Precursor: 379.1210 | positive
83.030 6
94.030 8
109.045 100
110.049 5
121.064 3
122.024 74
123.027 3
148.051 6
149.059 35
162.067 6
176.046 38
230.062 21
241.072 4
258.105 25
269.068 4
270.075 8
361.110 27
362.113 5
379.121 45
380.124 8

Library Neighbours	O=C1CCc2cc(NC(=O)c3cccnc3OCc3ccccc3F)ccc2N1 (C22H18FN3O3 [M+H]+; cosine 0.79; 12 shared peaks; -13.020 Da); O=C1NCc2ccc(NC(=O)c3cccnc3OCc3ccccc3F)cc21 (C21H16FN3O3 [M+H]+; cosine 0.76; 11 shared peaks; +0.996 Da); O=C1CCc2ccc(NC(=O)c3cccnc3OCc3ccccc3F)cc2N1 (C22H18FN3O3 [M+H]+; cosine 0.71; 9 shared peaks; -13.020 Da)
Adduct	[M+H]+
Formula	C20H15FN4O3
Precursor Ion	C20H16FN4O3+
Neutral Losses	H2O (water) to 361.110
Smiles	O=C(Nc1ccc2[nH]c(=O)[nH]c2c1)c1cccnc1OCc1ccccc1F
Instrument	Bruker timsTOF Pro 2
Collision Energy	stepped 20/40/60 eV
Ccs	197.8
